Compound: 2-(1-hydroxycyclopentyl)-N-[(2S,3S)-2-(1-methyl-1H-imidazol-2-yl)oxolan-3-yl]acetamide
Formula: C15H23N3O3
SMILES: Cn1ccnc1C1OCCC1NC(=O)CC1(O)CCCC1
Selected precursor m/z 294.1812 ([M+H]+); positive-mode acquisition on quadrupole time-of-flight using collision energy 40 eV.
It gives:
123.093:23 138.103:30 150.104:100 168.114:47 176.083:20 194.095:19
CCS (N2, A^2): 168.8
